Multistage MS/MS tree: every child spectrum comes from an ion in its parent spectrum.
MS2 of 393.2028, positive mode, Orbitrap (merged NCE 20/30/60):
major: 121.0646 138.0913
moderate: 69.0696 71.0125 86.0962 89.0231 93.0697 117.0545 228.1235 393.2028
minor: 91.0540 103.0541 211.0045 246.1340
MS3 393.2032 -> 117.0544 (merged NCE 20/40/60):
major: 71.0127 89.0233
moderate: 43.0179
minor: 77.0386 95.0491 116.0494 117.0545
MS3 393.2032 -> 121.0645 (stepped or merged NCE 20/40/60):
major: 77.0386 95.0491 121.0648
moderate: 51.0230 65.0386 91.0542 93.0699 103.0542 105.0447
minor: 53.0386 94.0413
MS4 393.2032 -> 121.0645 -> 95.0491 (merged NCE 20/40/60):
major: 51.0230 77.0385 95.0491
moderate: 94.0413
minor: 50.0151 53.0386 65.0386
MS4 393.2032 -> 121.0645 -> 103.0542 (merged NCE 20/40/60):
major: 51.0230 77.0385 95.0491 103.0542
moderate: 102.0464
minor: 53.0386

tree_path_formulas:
C20H29N2O6+ -(C15H20N2O3)-> C5H9O3+
C20H29N2O6+ -(C12H20N2O5)-> C8H9O+ -(C2H2)-> C6H7O+
C20H29N2O6+ -(C12H20N2O5)-> C8H9O+ -(H2O)-> C8H7+
Adduct	[M+H]+
Formula	C20H28N2O6
Name	JPM-OEt
Smiles	c1(CCNC(=O)C(CC(C)C)NC(=O)C2OC2C(=O)OCC)ccc(O)cc1
